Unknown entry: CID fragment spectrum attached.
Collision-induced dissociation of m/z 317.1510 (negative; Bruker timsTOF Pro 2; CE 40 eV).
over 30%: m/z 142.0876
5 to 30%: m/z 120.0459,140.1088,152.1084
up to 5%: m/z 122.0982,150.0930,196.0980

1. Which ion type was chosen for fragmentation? [M-H]-
2. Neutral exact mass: 318.1580
3. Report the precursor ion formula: C17H21N2O4-
4. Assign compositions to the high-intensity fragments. 196.0980 C10H14NO3-; 152.1084 C9H14NO-; 142.0876 C7H12NO2-; 140.1088 C8H14NO-; 120.0459 C7H6NO-
5. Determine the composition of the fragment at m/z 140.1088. C8H14NO-
6. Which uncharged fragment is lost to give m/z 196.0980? C7H7NO
7. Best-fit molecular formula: C17H22N2O4
8. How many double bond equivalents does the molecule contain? 8
9. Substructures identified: carboxylic acid; amide; benzene ring
10. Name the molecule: 1-[3-(phenylformamido)propanamido]cyclohexane-1-carboxylic acid
11. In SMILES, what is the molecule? O=C(CCNC(=O)c1ccccc1)NC1(C(=O)O)CCCCC1
